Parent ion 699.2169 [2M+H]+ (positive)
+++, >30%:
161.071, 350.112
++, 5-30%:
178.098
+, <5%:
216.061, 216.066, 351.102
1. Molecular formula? C17H14F3N3O2
2. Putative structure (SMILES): O=C(Cc1cc(F)c(F)cc1F)NCCn1c(=O)[nH]c2ccccc21
3. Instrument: Bruker timsTOF Pro 2
4. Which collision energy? 20/40/60 eV combined
5. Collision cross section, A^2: 230.7
